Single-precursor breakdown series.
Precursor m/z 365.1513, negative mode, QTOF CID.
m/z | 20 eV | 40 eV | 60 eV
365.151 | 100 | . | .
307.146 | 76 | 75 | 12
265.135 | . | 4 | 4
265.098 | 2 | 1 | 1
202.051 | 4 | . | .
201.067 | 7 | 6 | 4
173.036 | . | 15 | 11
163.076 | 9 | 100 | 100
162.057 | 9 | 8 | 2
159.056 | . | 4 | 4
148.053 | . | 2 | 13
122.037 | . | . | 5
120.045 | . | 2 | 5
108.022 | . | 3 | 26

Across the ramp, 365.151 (C21H21N2O4-) is the base peak at the low end and 163.076 (C10H11O2-) at the high end.
Give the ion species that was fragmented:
[M-H]-
What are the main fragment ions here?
307.146 C19H19N2O2-; 173.036 C9H5N2O2-; 163.076 C10H11O2-; 148.053 C9H8O2-; 108.022 C6H4O2-
MolecularFormula:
C21H22N2O4
Deduced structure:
CC1(C)Cc2cccc(OCC(=O)Nc3ccc4c(c3)NC(=O)CC4)c2O1
